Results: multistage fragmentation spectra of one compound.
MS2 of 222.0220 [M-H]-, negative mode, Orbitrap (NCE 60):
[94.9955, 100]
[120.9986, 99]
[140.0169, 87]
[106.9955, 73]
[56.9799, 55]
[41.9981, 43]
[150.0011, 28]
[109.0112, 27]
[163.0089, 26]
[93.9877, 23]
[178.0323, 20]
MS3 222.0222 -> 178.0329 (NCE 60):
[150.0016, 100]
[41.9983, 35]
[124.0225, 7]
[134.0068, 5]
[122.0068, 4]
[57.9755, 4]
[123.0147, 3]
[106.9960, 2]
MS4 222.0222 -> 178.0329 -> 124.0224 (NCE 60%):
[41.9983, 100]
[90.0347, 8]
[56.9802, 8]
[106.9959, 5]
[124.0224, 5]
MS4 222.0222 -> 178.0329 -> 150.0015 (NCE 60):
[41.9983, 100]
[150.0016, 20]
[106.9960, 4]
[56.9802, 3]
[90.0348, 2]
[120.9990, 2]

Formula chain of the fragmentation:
C10H8NO3S- -(CO2)-> C9H8NOS- -(C3H2O)-> C6H6NS-
C10H8NO3S- -(CO2)-> C9H8NOS- -(C2H4)-> C7H4NOS-
{"formula": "C10H9NO3S", "smiles": "O=C1CCSc2ccc(C(=O)O)cc2N1"}
